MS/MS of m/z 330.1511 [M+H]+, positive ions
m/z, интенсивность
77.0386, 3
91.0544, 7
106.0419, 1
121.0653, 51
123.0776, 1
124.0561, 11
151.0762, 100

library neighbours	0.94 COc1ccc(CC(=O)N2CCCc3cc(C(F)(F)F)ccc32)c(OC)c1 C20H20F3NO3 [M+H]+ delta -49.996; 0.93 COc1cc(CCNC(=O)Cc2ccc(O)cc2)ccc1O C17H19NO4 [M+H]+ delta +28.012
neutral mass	329.1427
formula	C19H20FNO3
groups	amide; methoxy; benzene ring; aryl fluoride
smiles	COc1ccc(CC(=O)N2CCCc3ccc(F)cc32)c(OC)c1
instrument	Bruker timsTOF Pro 2
collision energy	40 eV
ccs	175.0
